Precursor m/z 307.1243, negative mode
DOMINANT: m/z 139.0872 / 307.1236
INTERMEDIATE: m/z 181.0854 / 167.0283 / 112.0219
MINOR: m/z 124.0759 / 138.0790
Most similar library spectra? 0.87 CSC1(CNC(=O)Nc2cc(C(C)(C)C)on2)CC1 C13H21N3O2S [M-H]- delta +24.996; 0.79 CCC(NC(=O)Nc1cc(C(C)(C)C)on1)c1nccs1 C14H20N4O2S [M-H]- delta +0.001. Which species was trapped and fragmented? [M-H]-. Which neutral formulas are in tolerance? C15H26Cl2O2 (+1.9 ppm), C14H20N4O2S (+2.9 ppm), C10H20N4O7 (-5.3 ppm), C9H21ClN8S (+5.6 ppm), C15H21N2O3P (+8.4 ppm); 34 CHNOPSFCl formulas within 10 ppm. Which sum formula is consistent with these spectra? C14H20N4O2S. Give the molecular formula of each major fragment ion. 181.0854 C8H11N3O2-, 167.0283 C7H7N2OS-, 139.0872 C7H11N2O-. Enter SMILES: Cc1nc(CNC(=O)Nc2cc(C(C)(C)C)on2)sc1C. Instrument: Bruker timsTOF Pro 2. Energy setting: 20 eV.
